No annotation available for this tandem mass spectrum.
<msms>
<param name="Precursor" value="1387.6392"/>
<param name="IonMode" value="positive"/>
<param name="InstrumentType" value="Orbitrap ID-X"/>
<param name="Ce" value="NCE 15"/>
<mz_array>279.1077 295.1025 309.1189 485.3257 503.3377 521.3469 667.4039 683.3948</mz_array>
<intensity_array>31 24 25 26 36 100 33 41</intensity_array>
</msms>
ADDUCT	[M+H]+
FORMULA	C63H102O33
CLASS	Lipids and lipid-like molecules / Prenol lipids
NAME	platycodin D3
SMILES	CC1OC(OC2C(OC(=O)C34CCC(C)(C)CC3C3=CCC5C6(C)CC(O)C(OC7OC(COC8OC(CO)C(O)C(O)C8O)C(O)C(O)C7O)C(CO)(CO)C6CCC5(C)C3(C)CC4O)OCC(O)C2O)C(O)C(O)C1OC1OCC(O)C(OC2OCC(O)(CO)C2O)C1O
